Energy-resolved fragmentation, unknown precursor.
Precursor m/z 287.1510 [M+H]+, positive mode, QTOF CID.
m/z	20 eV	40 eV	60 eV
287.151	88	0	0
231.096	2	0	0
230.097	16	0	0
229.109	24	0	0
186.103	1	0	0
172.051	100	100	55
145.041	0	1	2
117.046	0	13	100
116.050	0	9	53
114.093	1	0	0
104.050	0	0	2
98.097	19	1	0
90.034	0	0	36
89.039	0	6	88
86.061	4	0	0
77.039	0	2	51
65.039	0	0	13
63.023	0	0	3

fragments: 229.109 C12H13N4O+; 172.051 C9H6N3O+; 98.097 C6H12N+; 77.039 C6H5+; 65.039 C5H5+
formula: C15H18N4O2
smiles: CC1CN(C(=O)c2cnn(-c3ccccc3)n2)C(C)CO1
